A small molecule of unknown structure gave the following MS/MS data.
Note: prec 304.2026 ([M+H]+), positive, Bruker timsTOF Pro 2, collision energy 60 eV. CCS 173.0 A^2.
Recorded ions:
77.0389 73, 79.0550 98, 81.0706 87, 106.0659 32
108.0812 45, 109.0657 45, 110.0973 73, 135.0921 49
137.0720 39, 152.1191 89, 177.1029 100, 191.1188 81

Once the [M+H]+ adduct is accounted for, M = 304.2026 - 1.0073 = 303.1953 Da.
Formula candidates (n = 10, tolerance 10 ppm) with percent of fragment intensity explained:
C17H25N3O2 +2.1 ppm, 100%
C15H30NO3P -3.3 ppm, 81%
C10H22FN9O +7.2 ppm, 88%
The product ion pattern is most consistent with C17H25N3O2 (mass error +2.1 ppm, RDBE 7).
Fragment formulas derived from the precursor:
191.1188 C11H15N2O+, loss of C6H11NO
177.1029 C10H13N2O+, loss of C7H13NO
152.1191 C8H14N3+, loss of C9H12O2
135.0921 C8H11N2+, loss of C9H15NO2
110.0973 C7H12N+, loss of C10H14N2O2
109.0657 C7H9O+, loss of C10H17N3O
108.0812 C7H10N+, loss of C10H16N2O2
81.0706 C6H9+, loss of C11H17N3O2
79.0550 C6H7+, loss of C11H19N3O2
Proposed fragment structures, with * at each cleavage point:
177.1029 *C1CCCC1(*)c1nnc(C2CC2)o1
110.0973 *N1CC2CCCC2(*)C1
108.0812 *N1CC2CCCC2(*)C1
Hence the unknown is CC(C)(C)C(=O)N1CC2CCCC2(c2nnc(C3CC3)o2)C1, corresponding to C17H25N3O2.
Isomers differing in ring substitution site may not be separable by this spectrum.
